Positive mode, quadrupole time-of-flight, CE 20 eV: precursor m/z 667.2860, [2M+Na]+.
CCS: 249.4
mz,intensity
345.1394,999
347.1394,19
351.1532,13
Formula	C17H20F2N2O2
